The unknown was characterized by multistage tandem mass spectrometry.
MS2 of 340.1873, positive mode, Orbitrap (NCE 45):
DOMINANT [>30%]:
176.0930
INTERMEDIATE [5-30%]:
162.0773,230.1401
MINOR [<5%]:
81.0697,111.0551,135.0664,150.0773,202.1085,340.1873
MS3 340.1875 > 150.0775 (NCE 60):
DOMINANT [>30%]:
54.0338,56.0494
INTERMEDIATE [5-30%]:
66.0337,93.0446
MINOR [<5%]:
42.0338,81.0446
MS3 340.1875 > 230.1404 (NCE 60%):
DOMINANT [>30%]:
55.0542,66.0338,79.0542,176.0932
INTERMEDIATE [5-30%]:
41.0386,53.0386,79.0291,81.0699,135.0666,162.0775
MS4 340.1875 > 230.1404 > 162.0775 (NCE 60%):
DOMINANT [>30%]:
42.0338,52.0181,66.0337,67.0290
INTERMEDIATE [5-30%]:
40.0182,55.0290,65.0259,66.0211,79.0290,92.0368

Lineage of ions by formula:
C17H22N7O+ -(C11H14N2O)-> C6H8N5+
C17H22N7O+ -(C5H6N2O)-> C12H16N5+ -(C5H8)-> C7H8N5+
ADDUCT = [M+H]+
FORMULA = C17H21N7O
SMILES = n1nc(C)n2nc(N3CCCC(COc4ncc(C)cn4)C3)ccc12
